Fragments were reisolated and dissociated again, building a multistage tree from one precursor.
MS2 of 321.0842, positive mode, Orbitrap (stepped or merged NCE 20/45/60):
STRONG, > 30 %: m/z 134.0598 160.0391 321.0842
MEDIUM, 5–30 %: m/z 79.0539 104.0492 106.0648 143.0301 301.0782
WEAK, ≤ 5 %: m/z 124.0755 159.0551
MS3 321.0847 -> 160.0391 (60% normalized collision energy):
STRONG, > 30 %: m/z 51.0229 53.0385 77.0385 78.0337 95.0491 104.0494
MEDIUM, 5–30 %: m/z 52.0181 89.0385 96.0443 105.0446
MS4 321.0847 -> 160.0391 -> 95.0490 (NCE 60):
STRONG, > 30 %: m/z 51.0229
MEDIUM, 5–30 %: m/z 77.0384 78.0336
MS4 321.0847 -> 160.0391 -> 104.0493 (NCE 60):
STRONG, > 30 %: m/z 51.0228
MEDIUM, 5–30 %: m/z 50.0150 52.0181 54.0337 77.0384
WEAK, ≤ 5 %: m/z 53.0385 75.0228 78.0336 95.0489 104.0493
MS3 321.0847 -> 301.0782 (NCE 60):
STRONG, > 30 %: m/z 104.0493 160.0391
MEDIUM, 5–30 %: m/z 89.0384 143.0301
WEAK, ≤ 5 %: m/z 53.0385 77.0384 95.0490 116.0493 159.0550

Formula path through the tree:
C16H12F3N2O2+ -(C7H6F3N)-> C9H6NO2+ -(C2O2)-> C7H6N+
C16H12F3N2O2+ -(FH)-> C16H11F2N2O2+
{"adduct": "[M+H]+", "formula": "C16H11F3N2O2", "smiles": "FC(F)(F)c1ccc(NC(=O)c2cc3nc(C)ccc3o2)cc1"}
